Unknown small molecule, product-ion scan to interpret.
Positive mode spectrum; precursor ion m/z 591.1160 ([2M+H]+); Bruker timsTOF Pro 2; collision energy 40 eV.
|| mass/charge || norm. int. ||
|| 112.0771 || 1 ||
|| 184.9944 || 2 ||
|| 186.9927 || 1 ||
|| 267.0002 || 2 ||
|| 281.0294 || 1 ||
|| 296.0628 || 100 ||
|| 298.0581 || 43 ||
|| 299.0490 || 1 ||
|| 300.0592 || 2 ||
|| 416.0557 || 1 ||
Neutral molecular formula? C13H14ClN3OS
Resolved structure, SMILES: O=C1CCCC(CNc2nc3cc(Cl)ccc3s2)N1
Can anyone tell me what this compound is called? (6R)-6-{[(5-chloro-1,3-benzothiazol-2-yl)amino]methyl}piperidin-2-one
